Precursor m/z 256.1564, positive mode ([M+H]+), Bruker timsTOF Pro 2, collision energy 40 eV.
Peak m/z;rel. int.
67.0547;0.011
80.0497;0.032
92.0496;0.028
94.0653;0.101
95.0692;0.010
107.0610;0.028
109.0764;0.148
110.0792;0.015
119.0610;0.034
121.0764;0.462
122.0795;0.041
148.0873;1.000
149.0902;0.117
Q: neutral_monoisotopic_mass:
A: 255.1484
Q: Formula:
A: C14H17N5
Q: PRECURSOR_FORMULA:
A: C14H18N5+
Q: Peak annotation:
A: 148.0873 C8H10N3+; 121.0764 C7H9N2+; 119.0610 C7H7N2+; 109.0764 C6H9N2+; 94.0653 C6H8N+
Q: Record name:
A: 5-{5H,6H,7H-cyclopenta[d]pyrimidin-4-yl}-1-methyl-1H,4H,5H,6H,7H-imidazo[4,5-c]pyridine
Q: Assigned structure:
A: Cn1cnc2c1CCN(c1ncnc3c1CCC3)C2
